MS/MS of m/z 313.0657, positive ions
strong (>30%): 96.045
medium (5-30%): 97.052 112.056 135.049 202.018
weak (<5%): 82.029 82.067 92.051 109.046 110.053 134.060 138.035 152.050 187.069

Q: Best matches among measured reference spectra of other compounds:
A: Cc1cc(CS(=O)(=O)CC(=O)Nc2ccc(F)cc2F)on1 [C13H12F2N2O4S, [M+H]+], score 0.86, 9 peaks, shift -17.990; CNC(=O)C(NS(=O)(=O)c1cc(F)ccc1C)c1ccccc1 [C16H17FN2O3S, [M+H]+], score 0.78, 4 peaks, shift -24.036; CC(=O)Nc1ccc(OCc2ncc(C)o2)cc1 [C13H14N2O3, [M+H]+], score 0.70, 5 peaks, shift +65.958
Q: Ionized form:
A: [M+H]+
Q: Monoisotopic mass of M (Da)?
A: 312.0580
Q: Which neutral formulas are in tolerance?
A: C13H13FN2O4S (+1.3 ppm), C16H9F5O (+3.4 ppm), C15H15Cl2FN2 (-3.9 ppm), C16H12N2O3S (+5.0 ppm), C15H11F3O4 (-8.1 ppm); 77 CHNOPSFCl formulas within 10 ppm
Q: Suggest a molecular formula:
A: C13H13FN2O4S
Q: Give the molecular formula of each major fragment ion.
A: 202.018 C7H8NO4S+; 112.056 C6H7FN+; 97.052 C5H7NO+
Q: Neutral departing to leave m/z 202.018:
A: C6H6FN
Q: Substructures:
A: amide, sulfone, benzene ring, aryl fluoride
Q: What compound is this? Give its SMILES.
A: Cc1cc(CS(=O)(=O)CC(=O)Nc2ccccc2F)no1
Q: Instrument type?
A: Bruker timsTOF Pro 2
Q: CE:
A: 40 eV
Q: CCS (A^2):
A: 164.2
